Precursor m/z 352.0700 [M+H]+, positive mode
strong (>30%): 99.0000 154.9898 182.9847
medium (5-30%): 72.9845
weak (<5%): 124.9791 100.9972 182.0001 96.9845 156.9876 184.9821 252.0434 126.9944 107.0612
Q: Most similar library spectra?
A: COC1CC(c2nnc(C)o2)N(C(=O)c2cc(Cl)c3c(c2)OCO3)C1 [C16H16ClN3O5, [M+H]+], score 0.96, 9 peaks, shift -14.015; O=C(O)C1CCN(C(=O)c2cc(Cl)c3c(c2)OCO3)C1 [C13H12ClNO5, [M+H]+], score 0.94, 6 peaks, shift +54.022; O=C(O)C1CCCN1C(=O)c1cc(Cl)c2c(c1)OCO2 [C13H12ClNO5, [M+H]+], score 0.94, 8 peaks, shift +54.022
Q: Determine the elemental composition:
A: C15H14ClN3O5
Q: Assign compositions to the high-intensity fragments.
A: 182.9847 C8H4ClO3+, 154.9898 C7H4ClO2+, 99.0000 C5H4Cl+
Q: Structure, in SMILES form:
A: N(C(=O)c1cc(Cl)c2c(c1)OCO2)C1COCC1Oc1cn[nH]c1
Q: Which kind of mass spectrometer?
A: Bruker timsTOF Pro 2
Q: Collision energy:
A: 60 eV
Q: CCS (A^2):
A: 175.3
